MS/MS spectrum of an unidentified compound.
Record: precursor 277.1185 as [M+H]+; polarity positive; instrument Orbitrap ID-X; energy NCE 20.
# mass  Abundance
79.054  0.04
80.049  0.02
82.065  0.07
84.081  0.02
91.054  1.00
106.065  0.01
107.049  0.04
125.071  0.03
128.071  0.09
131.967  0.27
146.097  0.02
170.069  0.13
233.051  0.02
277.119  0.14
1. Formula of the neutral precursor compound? C14H16N2O4
2. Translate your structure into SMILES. O=C(O)C1CCC2CN1C(=O)N2OCc1ccccc1
